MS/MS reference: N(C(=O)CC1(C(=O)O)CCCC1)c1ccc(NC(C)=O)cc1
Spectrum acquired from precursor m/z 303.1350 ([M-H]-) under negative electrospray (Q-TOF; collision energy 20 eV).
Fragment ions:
**over 30%** 149.0718 153.0555 285.1242 303.1347
**5 to 30%** 259.1445
**up to 5%** 109.0654
Ion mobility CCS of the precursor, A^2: 178.0
